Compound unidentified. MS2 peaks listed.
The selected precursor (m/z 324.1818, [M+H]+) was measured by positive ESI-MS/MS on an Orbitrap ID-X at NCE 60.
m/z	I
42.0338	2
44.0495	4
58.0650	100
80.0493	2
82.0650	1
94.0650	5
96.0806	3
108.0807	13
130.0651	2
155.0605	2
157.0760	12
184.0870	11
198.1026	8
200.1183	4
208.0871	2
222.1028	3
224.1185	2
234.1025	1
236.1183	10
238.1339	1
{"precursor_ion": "C18H22N5O+", "fragments": "157.0760 C10H9N2+, 108.0807 C7H10N+, 58.0650 C3H8N+", "formula": "C18H21N5O", "rdbe": "11", "groups": "amide, tertiary amine, aniline nitrogen, benzene ring, pyrrolidine", "smiles": "C(N)(=O)CN1CC2CN(c3ccc(-c4ccccc4)nn3)CC2C1"}
